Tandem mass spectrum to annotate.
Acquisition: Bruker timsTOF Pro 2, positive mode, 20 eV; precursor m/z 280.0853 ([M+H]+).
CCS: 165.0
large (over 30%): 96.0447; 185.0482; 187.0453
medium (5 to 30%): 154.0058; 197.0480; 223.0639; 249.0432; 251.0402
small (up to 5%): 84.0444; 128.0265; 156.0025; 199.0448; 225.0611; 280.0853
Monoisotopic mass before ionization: 279.0775. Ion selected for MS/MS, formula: C13H15ClN3O2+. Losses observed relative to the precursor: CH5N (methylamine) to 249.0432. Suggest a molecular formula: C13H14ClN3O2. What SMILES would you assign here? CNC(=O)c1ccc(NCc2ncc(C)o2)cc1Cl. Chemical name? 2-chloro-N-methyl-4-{[(5-methyl-1,3-oxazol-2-yl)methyl]amino}benzamide.
